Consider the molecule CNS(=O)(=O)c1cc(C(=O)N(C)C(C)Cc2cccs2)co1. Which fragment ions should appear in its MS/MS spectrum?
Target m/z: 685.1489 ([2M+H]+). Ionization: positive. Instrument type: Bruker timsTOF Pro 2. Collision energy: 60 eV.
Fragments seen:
│ MZ │ RelativeIntensity │ assignment │
│ 97.011 │ 297 │ C5H5S+ │
│ 125.042 │ 1000 │ C7H9S+ │
│ 188.002 │ 601 │ C6H6NO4S+ │
Ion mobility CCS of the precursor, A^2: 240.6
